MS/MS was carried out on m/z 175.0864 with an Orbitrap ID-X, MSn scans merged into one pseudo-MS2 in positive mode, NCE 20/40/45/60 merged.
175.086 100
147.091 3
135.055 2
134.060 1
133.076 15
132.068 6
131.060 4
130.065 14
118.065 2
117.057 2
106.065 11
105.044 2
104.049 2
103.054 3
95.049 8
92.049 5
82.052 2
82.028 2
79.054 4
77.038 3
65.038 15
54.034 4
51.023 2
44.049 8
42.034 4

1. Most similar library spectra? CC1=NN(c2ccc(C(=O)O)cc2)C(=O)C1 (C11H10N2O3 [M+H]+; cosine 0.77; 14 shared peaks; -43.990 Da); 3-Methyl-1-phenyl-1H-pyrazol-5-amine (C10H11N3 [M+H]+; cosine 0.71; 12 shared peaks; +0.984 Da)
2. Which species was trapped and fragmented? [M+H]+
3. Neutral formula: C10H10N2O
4. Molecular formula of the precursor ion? C10H11N2O+
5. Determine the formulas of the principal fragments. 133.076 C8H9N2+, 130.065 C9H8N+, 106.065 C7H8N+
6. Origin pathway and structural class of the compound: Alkaloids; Anthranilic acid alkaloids; Quinazoline alkaloids
7. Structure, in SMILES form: CC1=NN(c2ccccc2)C(=O)C1
8. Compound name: edaravone
9. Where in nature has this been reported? Homo sapiens
